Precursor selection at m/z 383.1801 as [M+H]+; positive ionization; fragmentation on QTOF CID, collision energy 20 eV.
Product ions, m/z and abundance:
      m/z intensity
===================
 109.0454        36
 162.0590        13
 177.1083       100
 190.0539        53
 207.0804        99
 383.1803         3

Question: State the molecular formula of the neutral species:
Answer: C19H27FN2O3S
Question: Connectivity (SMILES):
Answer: O=S(C)(=O)N1CCCC(C(=O)NC(c2ccc(F)cc2)C2CCCC2)C1
